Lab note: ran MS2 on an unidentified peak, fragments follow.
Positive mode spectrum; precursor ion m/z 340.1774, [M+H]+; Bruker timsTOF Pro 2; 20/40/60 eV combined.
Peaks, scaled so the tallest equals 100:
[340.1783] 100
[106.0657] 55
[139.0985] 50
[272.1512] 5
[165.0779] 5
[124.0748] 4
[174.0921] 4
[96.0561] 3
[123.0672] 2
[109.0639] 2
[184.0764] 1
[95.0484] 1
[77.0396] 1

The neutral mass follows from [M+H]+ as 340.1774 - 1.0073 = 339.1701 Da.
Formula: C18H21N5O2, +1.8 ppm, RDBE 11 (one of 33 candidates at 10 ppm).
Main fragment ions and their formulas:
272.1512 C14H18N5O+, loss of C4H4O
174.0921 C11H12NO+, loss of C7H10N4O
165.0779 C7H9N4O+, loss of C11H13NO
139.0985 C6H11N4+, loss of C12H11NO2
106.0657 C7H8N+, loss of C11H14N4O2
Suggested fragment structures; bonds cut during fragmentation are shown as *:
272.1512 *Nc1ccc(CC(=O)Nc2cncnc2N(C)C)cc1
174.0921 *Cc1ccc(NC(=O)C2CC2)cc1
165.0779 *C(=O)Nc1cncnc1N(C)C
139.0985 *Nc1cncnc1N(C)C
Compound: c1cc(CC(=O)Nc2cncnc2N(C)C)ccc1NC(=O)C1CC1; Formula: C18H21N5O2
